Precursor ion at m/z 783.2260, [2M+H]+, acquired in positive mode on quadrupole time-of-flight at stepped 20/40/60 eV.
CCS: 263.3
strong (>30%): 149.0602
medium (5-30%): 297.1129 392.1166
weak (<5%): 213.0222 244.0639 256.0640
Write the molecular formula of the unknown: C19H21NO6S. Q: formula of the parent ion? C38H43N2O12S2+. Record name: N-[(2,3-dihydro-1,4-benzodioxin-6-yl)methyl]-N-methyl-3,4-dihydro-2H-1,5-benzodioxepine-7-sulfonamide. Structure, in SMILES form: CN(Cc1ccc2c(c1)OCCO2)S(=O)(=O)c1ccc2c(c1)OCCCO2.
